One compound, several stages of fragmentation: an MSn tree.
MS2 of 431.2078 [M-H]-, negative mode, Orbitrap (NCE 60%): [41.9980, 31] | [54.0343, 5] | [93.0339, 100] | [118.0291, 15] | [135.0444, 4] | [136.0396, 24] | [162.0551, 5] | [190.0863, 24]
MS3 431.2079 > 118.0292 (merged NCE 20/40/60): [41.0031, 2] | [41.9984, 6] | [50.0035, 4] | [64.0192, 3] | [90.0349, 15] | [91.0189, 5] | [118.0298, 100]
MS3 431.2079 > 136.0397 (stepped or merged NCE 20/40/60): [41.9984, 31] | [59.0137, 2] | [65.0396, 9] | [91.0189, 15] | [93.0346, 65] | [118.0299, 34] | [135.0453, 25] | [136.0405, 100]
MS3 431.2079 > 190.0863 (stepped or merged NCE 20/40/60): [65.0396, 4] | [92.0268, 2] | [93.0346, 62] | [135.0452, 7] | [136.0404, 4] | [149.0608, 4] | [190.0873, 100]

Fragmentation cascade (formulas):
C25H27N4O3- -(C18H23N3O2)-> C7H4NO-
C25H27N4O3- -(C18H21N3O)-> C7H6NO2-
C25H27N4O3- -(C14H15N3O)-> C11H12NO2-
- what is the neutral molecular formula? C25H28N4O3
- Connectivity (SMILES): COc1ccccc1C(=O)NC1CCN(C(=O)c2cc(-c3ccc(C)cc3C)n[nH]2)CC1
